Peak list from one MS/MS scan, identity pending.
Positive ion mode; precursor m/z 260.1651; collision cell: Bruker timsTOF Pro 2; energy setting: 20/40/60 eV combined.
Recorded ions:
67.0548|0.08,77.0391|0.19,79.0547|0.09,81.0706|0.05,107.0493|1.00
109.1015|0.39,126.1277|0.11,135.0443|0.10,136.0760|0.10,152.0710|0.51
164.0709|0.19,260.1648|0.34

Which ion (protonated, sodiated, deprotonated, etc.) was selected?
[M+H-H2O]+
Precursor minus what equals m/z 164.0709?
C7H12
Characteristic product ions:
77.0391 = phenyl
Which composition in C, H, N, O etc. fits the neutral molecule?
C16H23NO3
Unsaturation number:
6
Can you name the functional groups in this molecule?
amide; phenol; alcohol; benzene ring
Structural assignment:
CC(O)(CNC(=O)Cc1cccc(O)c1)C1CCCC1
Chemical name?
N-(2-cyclopentyl-2-hydroxypropyl)-2-(3-hydroxyphenyl)acetamide
